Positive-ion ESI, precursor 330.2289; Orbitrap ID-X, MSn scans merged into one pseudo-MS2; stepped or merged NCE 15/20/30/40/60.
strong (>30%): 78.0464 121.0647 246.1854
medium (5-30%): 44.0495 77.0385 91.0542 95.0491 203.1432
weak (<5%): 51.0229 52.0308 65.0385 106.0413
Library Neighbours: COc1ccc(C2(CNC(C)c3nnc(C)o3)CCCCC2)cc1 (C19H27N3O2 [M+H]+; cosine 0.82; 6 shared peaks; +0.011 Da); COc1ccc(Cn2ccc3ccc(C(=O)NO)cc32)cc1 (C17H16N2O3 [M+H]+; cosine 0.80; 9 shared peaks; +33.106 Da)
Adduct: [M+H]+
Candidate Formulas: C18H27N5O (+0.2 ppm), C13H27F4N5 (+4.1 ppm), C16H32N3O2P (-4.8 ppm); 7 CHNOPSFCl formulas within 5 ppm
Formula: C18H27N5O
Fragments: 246.1854 C16H24NO+, 203.1432 C14H19O+, 121.0647 C8H9O+, 78.0464 C6H6+, 44.0495 C2H6N+
Diagnostic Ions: 77.0385 = phenyl
Smiles: COc1ccc(C2(CNC(C)c3nnnn3C)CCCCC2)cc1
